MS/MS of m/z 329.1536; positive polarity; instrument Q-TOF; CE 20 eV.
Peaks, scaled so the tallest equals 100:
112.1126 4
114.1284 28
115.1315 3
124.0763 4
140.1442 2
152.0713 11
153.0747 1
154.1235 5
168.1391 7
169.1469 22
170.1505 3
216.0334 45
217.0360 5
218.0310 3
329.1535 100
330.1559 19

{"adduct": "[M+H]+", "fragments": "216.0334 C8H10NO4S+, 169.1469 C10H19NO+, 168.1391 C10H18NO+, 154.1235 C9H16NO+, 114.1284 C7H16N+", "formula": "C15H24N2O4S", "groups": "amide; piperidine", "smiles": "Cc1cc(CS(=O)(=O)C(C)C(=O)N2CC(C)CC(C)C2)no1", "name": "1-(3,5-dimethylpiperidin-1-yl)-2-[(5-methyl-1,2-oxazol-3-yl)methanesulfonyl]propan-1-one"}
